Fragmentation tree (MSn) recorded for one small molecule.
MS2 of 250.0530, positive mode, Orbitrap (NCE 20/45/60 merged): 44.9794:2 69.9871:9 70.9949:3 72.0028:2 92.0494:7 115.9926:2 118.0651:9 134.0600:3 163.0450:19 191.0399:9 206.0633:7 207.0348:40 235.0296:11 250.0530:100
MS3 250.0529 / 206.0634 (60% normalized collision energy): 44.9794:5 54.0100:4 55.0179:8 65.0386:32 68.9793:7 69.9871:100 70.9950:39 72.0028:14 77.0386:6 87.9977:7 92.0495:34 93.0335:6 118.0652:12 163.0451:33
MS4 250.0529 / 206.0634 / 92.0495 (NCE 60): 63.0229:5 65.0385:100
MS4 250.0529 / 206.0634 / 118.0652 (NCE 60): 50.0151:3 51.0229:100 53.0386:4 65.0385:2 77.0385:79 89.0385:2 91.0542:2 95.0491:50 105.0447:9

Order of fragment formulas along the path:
C12H12NO3S+, minus CO2 gives C11H12NOS+
1. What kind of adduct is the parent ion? [M+H]+
2. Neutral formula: C12H11NO3S
3. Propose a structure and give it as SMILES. COc1cccc(-c2nc(C)c(C(=O)O)s2)c1
